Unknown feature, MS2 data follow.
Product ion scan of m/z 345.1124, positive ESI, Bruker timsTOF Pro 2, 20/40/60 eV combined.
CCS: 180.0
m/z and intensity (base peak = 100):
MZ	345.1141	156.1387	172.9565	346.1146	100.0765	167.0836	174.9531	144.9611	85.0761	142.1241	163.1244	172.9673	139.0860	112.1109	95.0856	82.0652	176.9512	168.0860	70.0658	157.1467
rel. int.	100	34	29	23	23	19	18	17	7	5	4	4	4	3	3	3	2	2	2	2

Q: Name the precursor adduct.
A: [M+H]+
Q: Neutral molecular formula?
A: C16H22Cl2N2O2
Q: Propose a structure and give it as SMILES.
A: CC(C)CN1CCOC(CNC(=O)c2cc(Cl)cc(Cl)c2)C1
Q: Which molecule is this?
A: 3,5-dichloro-N-{[4-(2-methylpropyl)morpholin-2-yl]methyl}benzamide
